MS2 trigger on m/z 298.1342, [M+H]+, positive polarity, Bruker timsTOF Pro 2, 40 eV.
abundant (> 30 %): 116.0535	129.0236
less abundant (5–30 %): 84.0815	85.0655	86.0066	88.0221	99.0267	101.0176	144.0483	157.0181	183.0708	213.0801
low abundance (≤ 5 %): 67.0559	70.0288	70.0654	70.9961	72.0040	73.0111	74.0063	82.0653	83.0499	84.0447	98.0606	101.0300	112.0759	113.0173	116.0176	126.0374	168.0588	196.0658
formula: C12H19N5O2S
groups: amide, thioether
smiles: CC(Sc1nnnn1C1CCOCC1)C(=O)NC1CC1
name: N-cyclopropyl-2-{[1-(oxan-4-yl)-1H-1,2,3,4-tetrazol-5-yl]sulfanyl}propanamide
